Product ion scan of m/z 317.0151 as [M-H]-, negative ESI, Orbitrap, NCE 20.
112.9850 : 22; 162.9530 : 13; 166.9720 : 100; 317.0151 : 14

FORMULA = C15H11ClN2O2S
FRAGMENTS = 166.9720 C8H4ClS-
SMILES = CC(=NNC(=O)c1sc2ccccc2c1Cl)c1ccco1
